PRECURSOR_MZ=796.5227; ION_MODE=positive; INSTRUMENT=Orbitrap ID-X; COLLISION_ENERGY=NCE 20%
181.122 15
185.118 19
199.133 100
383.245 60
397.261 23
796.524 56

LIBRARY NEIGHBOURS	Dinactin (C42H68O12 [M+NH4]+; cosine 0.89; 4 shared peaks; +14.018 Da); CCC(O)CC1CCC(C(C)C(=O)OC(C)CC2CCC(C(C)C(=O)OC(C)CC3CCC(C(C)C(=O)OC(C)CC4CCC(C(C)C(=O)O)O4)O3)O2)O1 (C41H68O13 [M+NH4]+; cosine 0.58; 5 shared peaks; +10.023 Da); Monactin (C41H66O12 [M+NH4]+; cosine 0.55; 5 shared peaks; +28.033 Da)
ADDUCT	[M+NH4]+
NEUTRAL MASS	778.4867
FORMULA	C43H70O12
RDBE	9
CLASS	Phenylpropanoids and polyketides > Macrolides and analogues
NP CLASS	Polyketides / Polyethers / Macrotetrolides
SMILES	CCC1CC2CCC(O2)C(C)C(=O)OC(CC)CC2CCC(O2)C(C)C(=O)OC(CC)CC2CCC(O2)C(C)C(=O)OC(C)CC2CCC(O2)C(C)C(=O)O1
NAME	Trinactin
REPORTED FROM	Streptomyces griseus, Streptomyces globisporus, Streptomyces araujoniae
